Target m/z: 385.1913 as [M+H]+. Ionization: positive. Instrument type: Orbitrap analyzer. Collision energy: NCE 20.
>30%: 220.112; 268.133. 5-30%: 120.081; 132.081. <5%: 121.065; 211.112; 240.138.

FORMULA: C25H24N2O2
SMILES: c1[nH]c2ccccc2c1C(CNC(=O)COc1ccccc1C)c1ccccc1
